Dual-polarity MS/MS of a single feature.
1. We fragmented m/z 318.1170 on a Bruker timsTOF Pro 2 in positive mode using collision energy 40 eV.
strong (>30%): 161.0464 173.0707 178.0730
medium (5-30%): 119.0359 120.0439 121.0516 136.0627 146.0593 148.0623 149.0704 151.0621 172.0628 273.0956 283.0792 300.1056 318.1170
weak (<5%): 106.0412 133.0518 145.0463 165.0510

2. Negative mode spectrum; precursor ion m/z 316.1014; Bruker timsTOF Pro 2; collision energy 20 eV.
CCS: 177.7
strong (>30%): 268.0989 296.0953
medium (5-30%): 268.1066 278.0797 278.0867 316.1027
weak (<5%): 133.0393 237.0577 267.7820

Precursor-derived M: 317.1097 from 318.1170 as [M+H]+; 317.1087 from 316.1014 as [M-H]-.
Formula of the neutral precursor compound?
C15H13F2N5O
Which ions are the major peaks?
from the [M+H]+ precursor, 300.1056 C15H12F2N5+; 283.0792 C15H9F2N4+; 178.0730 C7H8N5O+; 161.0464 C7H5N4O+; 148.0623 C6H6N5+
Structure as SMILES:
C1(c2cc(F)ccc2F)CC(O)CN1c1ncnc2nc[nH]c12
Molecule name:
5-(2,5-difluorophenyl)-1-(7H-purin-6-yl)pyrrolidin-3-ol
